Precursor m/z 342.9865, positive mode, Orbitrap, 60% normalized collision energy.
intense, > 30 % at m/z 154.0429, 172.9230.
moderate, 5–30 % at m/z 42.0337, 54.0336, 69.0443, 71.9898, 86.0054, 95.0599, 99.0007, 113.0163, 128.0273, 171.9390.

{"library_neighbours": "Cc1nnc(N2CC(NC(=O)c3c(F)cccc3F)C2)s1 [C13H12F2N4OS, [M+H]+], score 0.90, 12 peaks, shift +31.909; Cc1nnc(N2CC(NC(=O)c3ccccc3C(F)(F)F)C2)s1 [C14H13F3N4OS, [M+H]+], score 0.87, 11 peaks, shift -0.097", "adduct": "[M+H]+", "formula": "C11H11BrN4O2S", "fragments": "172.9230 C5H2BrO2+; 154.0429 C6H8N3S+; 113.0163 C4H5N2S+; 99.0007 C3H3N2S+; 54.0336 C3H4N+", "smiles": "n1nc(N2CC(NC(=O)c3ccc(Br)o3)C2)sc1C"}
